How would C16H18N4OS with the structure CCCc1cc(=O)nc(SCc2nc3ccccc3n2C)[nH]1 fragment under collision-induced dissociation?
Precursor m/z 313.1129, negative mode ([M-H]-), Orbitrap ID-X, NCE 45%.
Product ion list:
41.9980 366 CNO-
57.9751 805
131.0607 70 C8H7N2-
135.0557 76 C7H7N2O-
137.0713 782 C7H9N2O-
140.0042 397 C5H4N2OS-
168.0354 647 C7H8N2OS-
175.0328 60 C9H7N2S-
177.0484 192 C9H9N2S-
181.0432 999 C8H9N2OS-
267.1241 199
279.1241 126
280.1321 146
281.1399 87
298.0885 717 C15H14N4OS-
313.1119 407 C16H17N4OS-
